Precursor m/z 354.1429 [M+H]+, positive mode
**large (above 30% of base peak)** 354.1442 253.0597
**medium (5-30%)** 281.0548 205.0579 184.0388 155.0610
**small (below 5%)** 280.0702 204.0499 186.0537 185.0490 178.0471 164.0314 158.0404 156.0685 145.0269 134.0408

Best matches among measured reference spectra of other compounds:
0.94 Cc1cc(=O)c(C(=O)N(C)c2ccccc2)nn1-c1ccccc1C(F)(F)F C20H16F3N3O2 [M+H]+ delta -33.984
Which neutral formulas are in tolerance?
C12H21F6N3S (-1.2 ppm), C17H18F3N3O2 (+1.5 ppm), C13H25Cl2N5O2 (-8.2 ppm); 69 CHNOPSFCl formulas within 10 ppm
Determine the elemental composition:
C17H18F3N3O2
Main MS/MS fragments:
281.0548 C13H8F3N2O2+; 253.0597 C12H8F3N2O+; 156.0685 C10H8N2+
Please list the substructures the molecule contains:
amide, benzene ring, trifluoromethyl
Annotation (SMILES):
CCN(CC)C(=O)c1nn(-c2ccccc2C(F)(F)F)c(C)cc1=O
Instrument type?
Bruker timsTOF Pro 2
CE:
stepped 20/40/60 eV
CCS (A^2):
170.3
